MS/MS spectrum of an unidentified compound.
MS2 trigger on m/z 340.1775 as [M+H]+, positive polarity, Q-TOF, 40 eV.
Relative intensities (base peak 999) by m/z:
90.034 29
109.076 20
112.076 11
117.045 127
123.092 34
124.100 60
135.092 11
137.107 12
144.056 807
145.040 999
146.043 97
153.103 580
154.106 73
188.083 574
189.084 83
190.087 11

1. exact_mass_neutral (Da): 339.1695
2. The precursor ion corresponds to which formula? C18H22N5O2+
3. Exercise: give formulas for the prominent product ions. 153.103 C8H13N2O+, 145.040 C8H5N2O+, 144.056 C8H6N3+
4. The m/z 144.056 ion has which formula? C8H6N3+
5. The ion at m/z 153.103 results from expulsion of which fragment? C10H9N3O
6. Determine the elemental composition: C18H21N5O2
7. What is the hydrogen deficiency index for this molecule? 11
8. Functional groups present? amide, benzene ring, morpholine, pyrazole
9. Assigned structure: Cc1nn(C)c(C)c1C1COCCN1C(=O)c1cccc2cn[nH]c12
